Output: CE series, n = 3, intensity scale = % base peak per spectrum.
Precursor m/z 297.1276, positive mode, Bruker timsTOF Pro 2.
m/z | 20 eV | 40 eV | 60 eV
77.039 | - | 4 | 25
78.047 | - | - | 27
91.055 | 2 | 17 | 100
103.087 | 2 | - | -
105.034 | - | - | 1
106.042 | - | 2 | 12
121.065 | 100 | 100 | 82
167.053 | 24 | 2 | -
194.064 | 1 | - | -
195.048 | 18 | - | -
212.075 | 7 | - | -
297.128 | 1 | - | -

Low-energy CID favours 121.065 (C8H9O+), whereas high-energy CID favours 91.055 (C7H7+).
In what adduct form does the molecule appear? [M+H]+. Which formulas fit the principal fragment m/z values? 195.048 C10H11O2S+, 167.053 C9H11OS+, 121.065 C8H9O+, 106.042 C7H6O+, 91.055 C7H7+, 78.047 C6H6+, 77.039 C6H5+. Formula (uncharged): C14H20N2O3S. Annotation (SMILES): CCCNC(=O)NC(=O)CSCc1cccc(OC)c1.
